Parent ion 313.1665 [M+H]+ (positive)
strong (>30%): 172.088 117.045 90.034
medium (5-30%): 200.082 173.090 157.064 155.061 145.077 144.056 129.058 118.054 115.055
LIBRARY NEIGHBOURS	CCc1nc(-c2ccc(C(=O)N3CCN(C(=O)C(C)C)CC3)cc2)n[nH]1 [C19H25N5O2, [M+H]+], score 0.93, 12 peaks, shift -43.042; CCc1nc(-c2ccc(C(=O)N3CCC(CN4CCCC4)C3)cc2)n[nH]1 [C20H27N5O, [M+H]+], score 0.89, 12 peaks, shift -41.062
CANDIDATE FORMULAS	C10H20N10S (-0.3 ppm), C9H22ClFN8O (+1.0 ppm), C17H20N4O2 (+1.9 ppm), C14H24ClF3N2 (+3.9 ppm), C16H25ClN2O2 (-3.9 ppm); 32 CHNOPSFCl formulas within 10 ppm
FORMULA	C17H20N4O2
NAME	5-[4-(5-ethyl-1H-1,2,4-triazol-3-yl)benzoyl]-5-azaspiro[2.4]heptan-7-ol
SMILES	CCc1nc(-c2ccc(C(=O)N3CC(O)C4(CC4)C3)cc2)n[nH]1
INSTRUMENT	Bruker timsTOF Pro 2
COLLISION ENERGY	60 eV
CCS	182.4
